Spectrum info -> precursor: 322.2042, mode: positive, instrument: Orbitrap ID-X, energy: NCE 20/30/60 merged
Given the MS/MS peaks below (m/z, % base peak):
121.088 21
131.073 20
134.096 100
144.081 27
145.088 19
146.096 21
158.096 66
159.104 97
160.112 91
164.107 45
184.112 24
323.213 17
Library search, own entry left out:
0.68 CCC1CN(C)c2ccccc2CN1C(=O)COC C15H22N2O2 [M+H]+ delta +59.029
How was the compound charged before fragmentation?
[M]+
Composition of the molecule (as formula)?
C21H26N2O
Propose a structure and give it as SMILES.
Cc1ccc(NCC(O)Cn2c(C)c(C)c3ccccc32)cc1C
